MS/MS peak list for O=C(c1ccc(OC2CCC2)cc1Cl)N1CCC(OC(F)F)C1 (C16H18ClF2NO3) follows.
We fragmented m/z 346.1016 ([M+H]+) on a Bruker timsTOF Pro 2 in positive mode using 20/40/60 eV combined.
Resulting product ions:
#m/e;Relative intensity
70.0662;3
99.0001;9
126.9951;6
154.9903;100
209.0371;41
224.0480;5
278.0951;8
346.1024;48
